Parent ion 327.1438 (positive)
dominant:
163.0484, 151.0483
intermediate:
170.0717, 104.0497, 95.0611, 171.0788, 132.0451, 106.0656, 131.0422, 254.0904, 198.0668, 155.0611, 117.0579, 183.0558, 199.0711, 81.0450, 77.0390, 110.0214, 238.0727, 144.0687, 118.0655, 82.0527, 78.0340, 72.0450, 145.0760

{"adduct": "[M+H]+", "formula": "C15H17F3N4O", "fragments": "170.0717 C10H8N3+, 163.0484 C6H6F3N2+, 151.0483 C5H6F3N2+, 132.0451 C8H6NO+, 104.0497 C7H6N+", "diagnostic_ions": "77.0390 = phenyl", "smiles": "CN(C)C(=O)c1cccc(NCc2nccn2CC(F)(F)F)c1", "instrument": "Bruker timsTOF Pro 2", "collision_energy": "60 eV", "ccs": "167.4"}
